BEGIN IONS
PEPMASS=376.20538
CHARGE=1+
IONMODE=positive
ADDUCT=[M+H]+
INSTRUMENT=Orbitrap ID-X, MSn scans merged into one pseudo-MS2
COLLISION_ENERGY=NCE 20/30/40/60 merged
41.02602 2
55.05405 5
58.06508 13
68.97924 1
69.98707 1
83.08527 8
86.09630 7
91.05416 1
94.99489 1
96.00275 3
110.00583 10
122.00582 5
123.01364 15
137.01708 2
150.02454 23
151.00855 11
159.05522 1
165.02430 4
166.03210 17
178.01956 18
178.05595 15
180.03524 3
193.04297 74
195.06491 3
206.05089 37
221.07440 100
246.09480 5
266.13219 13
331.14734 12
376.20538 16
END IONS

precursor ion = C20H30N3O2S+
formula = C20H29N3O2S
groups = amide, methoxy, tertiary amine, benzene ring, thiazole
smiles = COc1ccc2sc(N(CCCN(C)C)C(=O)C3CCCCC3)nc2c1
